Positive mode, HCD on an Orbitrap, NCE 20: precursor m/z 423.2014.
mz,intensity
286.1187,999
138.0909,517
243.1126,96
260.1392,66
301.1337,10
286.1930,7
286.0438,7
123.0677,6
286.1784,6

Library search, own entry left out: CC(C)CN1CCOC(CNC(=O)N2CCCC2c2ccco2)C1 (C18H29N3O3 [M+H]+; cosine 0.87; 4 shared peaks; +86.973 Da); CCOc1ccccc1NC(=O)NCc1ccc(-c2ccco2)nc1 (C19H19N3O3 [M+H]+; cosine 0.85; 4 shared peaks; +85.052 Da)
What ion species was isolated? [M+H]+
Give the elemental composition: C23H26N4O4
Give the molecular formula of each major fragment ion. 286.1187 C15H16N3O3+, 260.1392 C14H18N3O2+, 243.1126 C14H15N2O2+, 138.0909 C8H12NO+
Structure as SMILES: CCOc1ccc(-c2ccc(=O)n(CCNC(=O)Nc3cc(C)ccc3OC)n2)cc1
